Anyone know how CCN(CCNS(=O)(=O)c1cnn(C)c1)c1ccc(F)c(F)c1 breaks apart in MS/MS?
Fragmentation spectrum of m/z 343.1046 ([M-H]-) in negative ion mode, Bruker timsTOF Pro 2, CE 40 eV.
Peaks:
mz = [63.963,77.966,81.046,113.021,128.032,140.032,145.007,152.033,154.047,156.063,160.018,343.106]
rel_int = [0.02,0.12,0.32,0.28,0.39,0.16,0.13,0.02,0.42,1.00,0.10,0.02]
assignment = ["O2S-","NO2S-","","C6H3F2-","C6H4F2N-","C7H4F2N-","C4H5N2O2S-","C8H4F2N-","C8H6F2N-","C8H8F2N-","C4H6N3O2S-","C14H17F2N4O2S-"]
